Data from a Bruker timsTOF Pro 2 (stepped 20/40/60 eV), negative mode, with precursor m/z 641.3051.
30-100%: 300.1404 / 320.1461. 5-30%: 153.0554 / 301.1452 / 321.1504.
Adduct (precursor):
[2M-H]-
Predicted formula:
C15H22F3NO3
What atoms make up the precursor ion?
C30H43F6N2O6-
Which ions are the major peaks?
153.0554 C8H9O3-
Which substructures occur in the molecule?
carboxylic acid, amide, trifluoromethyl
Give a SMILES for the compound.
O=C(O)C1CCC(C(=O)N(CC2CCC2)CC(F)(F)F)CC1
Give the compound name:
(1r,4r)-4-[(cyclobutylmethyl)(2,2,2-trifluoroethyl)carbamoyl]cyclohexane-1-carboxylic acid
